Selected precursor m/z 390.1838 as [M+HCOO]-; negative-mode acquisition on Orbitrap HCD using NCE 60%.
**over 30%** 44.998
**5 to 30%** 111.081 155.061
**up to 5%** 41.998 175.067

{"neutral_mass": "345.1853", "formula": "C19H24FN3O2", "fragments": "175.067 C10H8FN2-; 155.061 C10H7N2-; 111.081 C7H11O-", "smiles": "Cn1cc(-c2ccc(F)c(C(=O)NCC3(C)CCCCC3O)c2)cn1"}
